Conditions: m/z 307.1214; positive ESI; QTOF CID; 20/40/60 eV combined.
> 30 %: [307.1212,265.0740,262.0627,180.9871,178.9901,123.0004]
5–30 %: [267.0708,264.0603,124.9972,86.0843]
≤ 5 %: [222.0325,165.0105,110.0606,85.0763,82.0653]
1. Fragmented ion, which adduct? [M+H]+
2. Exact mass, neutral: 306.1135
3. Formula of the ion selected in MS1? C16H20ClN2O2+
4. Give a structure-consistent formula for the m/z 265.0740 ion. C13H14ClN2O2+
5. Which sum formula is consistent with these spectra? C16H19ClN2O2
6. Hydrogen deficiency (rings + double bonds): 8
7. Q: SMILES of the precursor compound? CC1CN(C(=O)c2cc3cc(Cl)ccc3o2)CC1N(C)C
